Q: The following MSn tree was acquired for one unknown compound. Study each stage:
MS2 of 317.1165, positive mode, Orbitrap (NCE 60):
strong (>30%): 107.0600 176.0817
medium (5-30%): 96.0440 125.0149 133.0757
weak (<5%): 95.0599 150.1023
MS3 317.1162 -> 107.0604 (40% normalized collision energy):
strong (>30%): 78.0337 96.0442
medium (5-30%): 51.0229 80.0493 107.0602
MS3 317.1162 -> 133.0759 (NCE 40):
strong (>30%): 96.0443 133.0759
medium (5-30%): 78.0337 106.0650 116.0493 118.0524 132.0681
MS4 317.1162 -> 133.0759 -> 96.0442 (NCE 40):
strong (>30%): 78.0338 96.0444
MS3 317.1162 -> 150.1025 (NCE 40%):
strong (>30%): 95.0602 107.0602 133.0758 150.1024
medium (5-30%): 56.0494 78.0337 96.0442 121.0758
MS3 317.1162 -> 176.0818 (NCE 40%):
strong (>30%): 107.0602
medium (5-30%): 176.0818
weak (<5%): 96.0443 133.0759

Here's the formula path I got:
C16H18ClN4O+ -(C10H11ClN2O)-> C6H7N2+
C16H18ClN4O+ -(C8H9ClN2O)-> C8H9N2+
C16H18ClN4O+ -(C8H6ClNO)-> C8H12N3+
C16H18ClN4O+ -(C7H8ClN)-> C9H10N3O+
Adduct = [M+H]+
Formula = C16H17ClN4O
Smiles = O=C(NCc1ccc(Cl)cc1)NC1CN(c2ccccn2)C1
